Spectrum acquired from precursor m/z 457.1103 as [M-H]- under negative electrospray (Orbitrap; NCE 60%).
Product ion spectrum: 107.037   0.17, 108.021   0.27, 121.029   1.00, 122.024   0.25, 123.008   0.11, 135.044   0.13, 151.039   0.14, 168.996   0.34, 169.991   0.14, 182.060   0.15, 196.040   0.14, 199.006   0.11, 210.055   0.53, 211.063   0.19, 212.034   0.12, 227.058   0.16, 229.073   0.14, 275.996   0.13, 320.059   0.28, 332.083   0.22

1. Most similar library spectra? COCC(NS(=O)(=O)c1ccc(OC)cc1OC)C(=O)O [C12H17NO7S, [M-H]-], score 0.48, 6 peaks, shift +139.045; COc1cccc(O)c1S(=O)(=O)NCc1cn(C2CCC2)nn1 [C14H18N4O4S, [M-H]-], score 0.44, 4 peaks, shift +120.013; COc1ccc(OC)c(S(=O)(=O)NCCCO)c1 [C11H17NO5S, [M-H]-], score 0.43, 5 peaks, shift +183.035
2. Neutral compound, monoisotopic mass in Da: 458.1181
3. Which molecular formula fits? C19H26N2O7S2
4. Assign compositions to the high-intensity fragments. 320.059 C15H14NO5S-; 199.006 C8H7O4S-; 169.991 C6H4NO3S-; 168.996 C7H5O3S-; 135.044 C8H7O2-; 121.029 C7H5O2-
5. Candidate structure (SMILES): CCN(CC)S(=O)(=O)c1ccc(OC)c(NS(=O)(=O)c2cc(OC)ccc2OC)c1
